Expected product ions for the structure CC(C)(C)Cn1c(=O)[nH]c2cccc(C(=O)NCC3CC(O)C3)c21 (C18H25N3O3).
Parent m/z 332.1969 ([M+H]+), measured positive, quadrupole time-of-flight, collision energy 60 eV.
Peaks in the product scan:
m/z 163.052, 6% (C8H7N2O2+); 161.036, 91% (C8H5N2O2+); 160.050, 4% (C8H6N3O+); 151.050, 3%; 135.056, 9% (C7H7N2O+); 133.040, 53% (C7H5N2O+); 107.062, 4% (C6H7N2+); 106.029, 3%; 105.045, 100% (C6H5N2+); 92.050, 3% (C6H6N+); 78.034, 7% (C5H4N+)
CCS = 179.6
